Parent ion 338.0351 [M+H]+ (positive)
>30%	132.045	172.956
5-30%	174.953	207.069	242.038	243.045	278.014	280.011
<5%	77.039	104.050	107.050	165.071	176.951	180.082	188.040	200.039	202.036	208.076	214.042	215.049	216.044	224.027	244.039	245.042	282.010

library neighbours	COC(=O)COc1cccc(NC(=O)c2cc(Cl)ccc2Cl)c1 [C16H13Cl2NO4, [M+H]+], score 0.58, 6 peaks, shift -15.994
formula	C16H13Cl2NO3
smiles	COC(=O)Cc1cccc(NC(=O)c2c(Cl)cccc2Cl)c1
instrument	Bruker timsTOF Pro 2
collision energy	40 eV
ccs	171.2
